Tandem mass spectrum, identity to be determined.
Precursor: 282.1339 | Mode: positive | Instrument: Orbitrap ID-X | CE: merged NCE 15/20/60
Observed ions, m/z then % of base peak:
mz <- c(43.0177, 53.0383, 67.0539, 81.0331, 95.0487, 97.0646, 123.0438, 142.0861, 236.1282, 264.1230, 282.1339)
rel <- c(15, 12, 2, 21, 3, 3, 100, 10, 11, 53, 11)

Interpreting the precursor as [M+H]+ gives M = 282.1339 - 1.0073, i.e. 281.1266 Da.
For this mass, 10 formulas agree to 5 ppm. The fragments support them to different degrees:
C14H19NO5 +1.1 ppm, 100%
C12H21F2NO2S +1.8 ppm, 57%
C9H20ClN5O3 +4.1 ppm, 42%
Result: C14H19NO5 explains the most MS/MS signal at +1.1 ppm, RDBE 6.
Main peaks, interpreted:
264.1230 C14H18NO4+, loss of water (H2O)
236.1282 C13H18NO3+, loss of formic acid (or H2O + CO) (CH2O2)
142.0861 C7H12NO2+, loss of C7H8O3
123.0438 C7H7O2+, loss of C7H13NO3
97.0646 C6H9O+, loss of C8H11NO4
81.0331 C5H5O+, loss of C9H15NO4
53.0383 C4H5+, loss of C10H15NO5
43.0177 C2H3O+, loss of C12H17NO4
Which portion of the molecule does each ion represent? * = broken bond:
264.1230 *C(=O)C1(CNC(=O)c2cc(C)oc2C)CCOCC1
236.1282 *C1(CNC(=O)c2cc(C)oc2C)CCOCC1
123.0438 *C(=O)c1cc(C)oc1C
97.0646 *c1cc(C)oc1C
Candidate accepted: Cc1cc(C(=O)NCC2(C(=O)O)CCOCC2)c(C)o1, C14H19NO5.
